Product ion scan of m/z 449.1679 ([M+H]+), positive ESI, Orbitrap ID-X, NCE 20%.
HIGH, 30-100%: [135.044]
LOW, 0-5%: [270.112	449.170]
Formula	C23H23F3N2O4
Fragments	135.044 C8H7O2+
Diagnostic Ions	135.044 = methylenedioxybenzyl or methoxybenzoyl
Smiles	CC1(C(=O)NCc2ccc3c(c2)OCO3)CCN(C(=O)c2ccccc2C(F)(F)F)CC1
Name	N-[(2H-1,3-BENZODIOXOL-5-YL)METHYL]-4-METHYL-1-[2-(TRIFLUOROMETHYL)BENZOYL]PIPERIDINE-4-CARBOXAMIDE
